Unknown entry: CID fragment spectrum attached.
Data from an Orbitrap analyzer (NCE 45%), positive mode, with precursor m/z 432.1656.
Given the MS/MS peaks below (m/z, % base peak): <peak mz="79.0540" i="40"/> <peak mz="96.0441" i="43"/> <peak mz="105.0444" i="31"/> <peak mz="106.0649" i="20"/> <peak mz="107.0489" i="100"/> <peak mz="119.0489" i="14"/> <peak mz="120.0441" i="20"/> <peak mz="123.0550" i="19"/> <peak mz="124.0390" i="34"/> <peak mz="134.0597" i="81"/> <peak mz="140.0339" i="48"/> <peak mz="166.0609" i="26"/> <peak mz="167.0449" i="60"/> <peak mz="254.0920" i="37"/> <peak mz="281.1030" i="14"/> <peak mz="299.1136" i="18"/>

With [M+H]+ as the ion type, we get M = 432.1656 - 1.0073 = 431.1583.
83 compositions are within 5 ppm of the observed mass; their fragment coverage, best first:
C17H22N9O3P 0.0 ppm, 100%
C23H21N5O4 -2.4 ppm, 100%
C18H22ClN9O2 -0.4 ppm, 92%
C18H21F4N5O3 +0.6 ppm, 89%
C15H25N7O6S -0.9 ppm, 89%
Coverage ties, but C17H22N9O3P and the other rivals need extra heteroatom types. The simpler C23H21N5O4 is right (-2.4 ppm; RDBE 16).
Formulas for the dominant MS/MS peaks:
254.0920 C14H12N3O2+, loss of C9H10N2O2
166.0609 C7H8N3O2+, loss of C16H14N2O2
134.0597 C8H8NO+, loss of C15H14N4O3
123.0550 C6H7N2O+, loss of C17H15N3O3
120.0441 C7H6NO+, loss of C16H16N4O3
107.0489 C7H7O+, loss of C16H15N5O3
106.0649 C7H8N+, loss of C16H14N4O4
105.0444 C6H5N2+, loss of C17H17N3O4
79.0540 C6H7+, loss of C17H15N5O4
These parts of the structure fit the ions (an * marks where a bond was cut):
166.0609 *NC(=O)c1cccc(C(=O)N*)n1
This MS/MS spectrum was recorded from COc1ccccc1C=NNC(=O)c1cccc(C(=O)NN=Cc2ccccc2OC)n1, which has the formula C23H21N5O4.
